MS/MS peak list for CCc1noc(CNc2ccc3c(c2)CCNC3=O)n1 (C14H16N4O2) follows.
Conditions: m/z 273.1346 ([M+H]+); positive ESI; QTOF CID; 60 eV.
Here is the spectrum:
77.039 62
91.055 98
103.054 72
117.058 90
118.065 100
119.073 61
130.065 89
146.060 48
